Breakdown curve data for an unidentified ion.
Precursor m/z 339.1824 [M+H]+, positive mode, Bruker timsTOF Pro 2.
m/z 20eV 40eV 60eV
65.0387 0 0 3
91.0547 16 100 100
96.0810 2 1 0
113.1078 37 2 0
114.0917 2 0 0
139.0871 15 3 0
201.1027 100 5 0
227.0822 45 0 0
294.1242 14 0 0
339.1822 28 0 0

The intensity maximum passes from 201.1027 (C12H13N2O+) at low energy to 91.0547 (C7H7+) at high energy.
Annotated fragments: 294.1242 C17H16N3O2+; 227.0822 C13H11N2O2+; 201.1027 C12H13N2O+; 139.0871 C7H11N2O+; 113.1078 C6H13N2+; 91.0547 C7H7+. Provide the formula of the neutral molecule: C19H22N4O2. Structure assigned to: 1-(1-benzyl-2-oxo-1,2-dihydropyridin-3-yl)-3-[4-(dimethylamino)but-2-yn-1-yl]urea. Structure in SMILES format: CN(C)CC#CCNC(=O)Nc1cccn(Cc2ccccc2)c1=O.
